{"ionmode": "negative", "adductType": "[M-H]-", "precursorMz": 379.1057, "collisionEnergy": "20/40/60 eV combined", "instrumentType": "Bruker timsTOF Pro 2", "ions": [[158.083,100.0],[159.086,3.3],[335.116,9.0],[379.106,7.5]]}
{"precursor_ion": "C18H20ClN2O5-", "neutral_losses": "CO2 (carbon dioxide) to 335.116", "formula": "C18H21ClN2O5", "rdbe": "9", "groups": "carboxylic acid; amide; lactam; benzene ring; aryl chloride", "smiles": "O=C(O)CN(C(=O)C1CCN(c2ccc(Cl)cc2)C1=O)C1CCOCC1"}
